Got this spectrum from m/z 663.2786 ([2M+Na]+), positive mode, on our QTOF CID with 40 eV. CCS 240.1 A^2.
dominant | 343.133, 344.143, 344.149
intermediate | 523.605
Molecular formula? C16H18F2N4O.
